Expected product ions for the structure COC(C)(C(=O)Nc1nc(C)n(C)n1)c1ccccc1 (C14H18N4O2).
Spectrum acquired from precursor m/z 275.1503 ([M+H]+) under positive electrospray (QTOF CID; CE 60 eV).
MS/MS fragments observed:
#mass	rel. int.	ion
77.0393	0.51	C6H5+
103.0546	1.00	C8H7+
113.0826	0.06	C4H9N4+
123.0669	0.07	C5H7N4+
125.0827	0.09
130.0656	0.13	C9H8N+
137.0828	0.08	C6H9N4+
185.0831	0.04
